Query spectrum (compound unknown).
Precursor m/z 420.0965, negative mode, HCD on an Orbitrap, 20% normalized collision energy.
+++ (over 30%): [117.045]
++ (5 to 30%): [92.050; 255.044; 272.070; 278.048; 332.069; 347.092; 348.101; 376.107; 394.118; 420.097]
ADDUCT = [M-H]-
PRECURSOR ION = C20H15ClN7O2-
NEUTRAL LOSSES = CO2 (carbon dioxide) to 376.107
FORMULA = C20H16ClN7O2
RDBE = 16
GROUPS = carboxylic acid, aniline nitrogen, benzene ring, pyrimidine, aryl chloride
SMILES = CN(CC(=O)O)c1ncc(-c2nnnn2-c2ccccc2)c(-c2ccc(Cl)cc2)n1
